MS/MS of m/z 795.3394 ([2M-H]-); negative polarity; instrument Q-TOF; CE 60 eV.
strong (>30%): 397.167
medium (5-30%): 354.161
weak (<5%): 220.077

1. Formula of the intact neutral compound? C24H22N4O2
2. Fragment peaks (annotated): 397.167 C24H21N4O2-, 354.161 C23H20N3O-
3. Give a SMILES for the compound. NC(=O)c1cc(C2CCCN(C(=O)c3ccc(C#Cc4ccccc4)cc3)C2)n[nH]1
4. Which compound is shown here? 3-{1-[4-(2-phenylethynyl)benzoyl]piperidin-3-yl}-1H-pyrazole-5-carboxamide
